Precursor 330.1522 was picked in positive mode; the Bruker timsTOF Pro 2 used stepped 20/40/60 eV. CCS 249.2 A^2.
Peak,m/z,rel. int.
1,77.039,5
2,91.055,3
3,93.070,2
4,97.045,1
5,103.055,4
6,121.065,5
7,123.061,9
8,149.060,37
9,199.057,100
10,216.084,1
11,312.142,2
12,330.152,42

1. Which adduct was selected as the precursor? [M+H]+
2. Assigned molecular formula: C16H21F2NO4
3. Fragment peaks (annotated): 199.057 C10H9F2O2+, 121.065 C8H9O+
4. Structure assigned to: 4-(difluoromethoxy)-N-{[(2R,5S)-5-(hydroxymethyl)oxolan-2-yl]methyl}-3,5-dimethylbenzamide
5. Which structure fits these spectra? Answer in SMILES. c1c(C(=O)NCC2CCC(CO)O2)cc(C)c(OC(F)F)c1C
